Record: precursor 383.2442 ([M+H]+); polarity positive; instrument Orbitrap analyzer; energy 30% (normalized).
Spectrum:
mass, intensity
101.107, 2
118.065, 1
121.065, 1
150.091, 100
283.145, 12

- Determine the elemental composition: C22H30N4O2
- What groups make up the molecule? methoxy, tertiary amine, urea, benzene ring, piperazine
- Enter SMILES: C1CN(C(CNC(=O)Nc2cccc(C)c2)c2ccc(OC)cc2)CCN1C
